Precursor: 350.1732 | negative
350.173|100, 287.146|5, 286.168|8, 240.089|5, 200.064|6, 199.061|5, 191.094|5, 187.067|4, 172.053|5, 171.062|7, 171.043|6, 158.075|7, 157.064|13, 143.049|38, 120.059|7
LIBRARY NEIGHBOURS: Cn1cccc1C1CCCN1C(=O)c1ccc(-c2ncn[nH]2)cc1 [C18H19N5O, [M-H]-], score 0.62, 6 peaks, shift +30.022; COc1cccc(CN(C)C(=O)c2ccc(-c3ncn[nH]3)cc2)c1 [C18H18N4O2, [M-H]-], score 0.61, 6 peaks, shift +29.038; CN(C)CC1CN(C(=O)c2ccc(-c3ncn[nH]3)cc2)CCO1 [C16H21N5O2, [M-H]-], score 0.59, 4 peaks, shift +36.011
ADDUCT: [M-H]-
CANDIDATE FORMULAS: C18H21N7O (-0.8 ppm), C12H23F2N7O3 (-7.3 ppm), C13H27FN5O3P (-8.8 ppm); 39 CHNOPSFCl formulas within 10 ppm
FORMULA: C18H21N7O
RDBE: 12
SMILES: C1CN(C(=O)c2ccc(-c3ncn[nH]3)cc2)CC(c2nccn2C)N1C
NAME: 1-methyl-2-(1-methyl-1H-imidazol-2-yl)-4-[4-(1H-1,2,4-triazol-5-yl)benzoyl]piperazine
INSTRUMENT: Bruker timsTOF Pro 2
COLLISION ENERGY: 40 eV
CCS: 190.2
